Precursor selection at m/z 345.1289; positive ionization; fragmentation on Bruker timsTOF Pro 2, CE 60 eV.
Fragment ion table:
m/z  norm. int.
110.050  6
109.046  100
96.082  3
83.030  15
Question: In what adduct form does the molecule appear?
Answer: [M+H]+
Question: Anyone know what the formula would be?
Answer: C15H21FN2O4S
Question: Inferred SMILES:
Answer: COCC(=O)N1CCC(NS(=O)(=O)Cc2cccc(F)c2)CC1
